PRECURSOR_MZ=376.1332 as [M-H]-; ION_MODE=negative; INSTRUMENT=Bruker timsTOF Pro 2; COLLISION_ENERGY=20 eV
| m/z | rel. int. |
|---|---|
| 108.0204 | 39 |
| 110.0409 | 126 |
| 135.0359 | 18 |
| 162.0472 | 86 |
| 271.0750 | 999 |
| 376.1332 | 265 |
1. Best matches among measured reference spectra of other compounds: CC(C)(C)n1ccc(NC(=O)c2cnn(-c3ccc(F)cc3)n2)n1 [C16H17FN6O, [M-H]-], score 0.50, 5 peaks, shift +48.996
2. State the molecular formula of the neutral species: C19H16FN7O
3. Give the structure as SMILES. O=C(Nc1ccn(CCc2ccncc2)n1)c1cnn(-c2ccc(F)cc2)n1
4. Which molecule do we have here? 2-(4-fluorophenyl)-N-{1-[2-(pyridin-4-yl)ethyl]-1H-pyrazol-3-yl}-2H-1,2,3-triazole-4-carboxamide
